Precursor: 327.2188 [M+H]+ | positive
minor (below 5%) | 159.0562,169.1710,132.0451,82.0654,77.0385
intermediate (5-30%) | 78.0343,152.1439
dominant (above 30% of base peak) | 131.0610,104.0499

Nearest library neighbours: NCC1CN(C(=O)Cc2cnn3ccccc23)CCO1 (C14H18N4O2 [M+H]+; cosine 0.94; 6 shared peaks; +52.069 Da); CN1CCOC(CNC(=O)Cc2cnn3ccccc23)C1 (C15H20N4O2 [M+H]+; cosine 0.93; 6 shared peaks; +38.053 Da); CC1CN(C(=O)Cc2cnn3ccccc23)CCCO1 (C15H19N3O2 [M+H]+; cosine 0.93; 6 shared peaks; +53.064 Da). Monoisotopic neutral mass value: 326.2107. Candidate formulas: C16H27FN4O2 (-0.9 ppm), C19H26N4O (+2.6 ppm), C11H30N6O3S (+4.6 ppm), C15H32ClFN2O2 (-6.5 ppm), C12H23FN10 (+7.4 ppm); 20 CHNOPSFCl formulas within 10 ppm. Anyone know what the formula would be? C19H26N4O. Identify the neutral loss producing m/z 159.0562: C10H20N2. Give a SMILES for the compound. O=C(Cc1cnn2ccccc12)N1CCCC(C2CCNCC2)C1. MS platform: Bruker timsTOF Pro 2. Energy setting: 60 eV. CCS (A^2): 172.7.
